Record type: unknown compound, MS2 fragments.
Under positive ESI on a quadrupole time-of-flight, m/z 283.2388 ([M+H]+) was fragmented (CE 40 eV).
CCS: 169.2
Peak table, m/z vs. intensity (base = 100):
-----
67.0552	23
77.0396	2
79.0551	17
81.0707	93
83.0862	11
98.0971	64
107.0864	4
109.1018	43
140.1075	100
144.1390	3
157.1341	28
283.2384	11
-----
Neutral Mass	282.2307
Precursor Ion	C16H31N2O2+
Fragments	157.1341 C8H17N2O+; 140.1075 C8H14NO+; 109.1018 C8H13+; 98.0971 C6H12N+; 81.0707 C6H9+
Formula	C16H30N2O2
Rdbe	3
Groups	amide, alcohol, secondary amine
Smiles	CC(=O)NC1CCC(NC2CCCCCC2CO)CC1
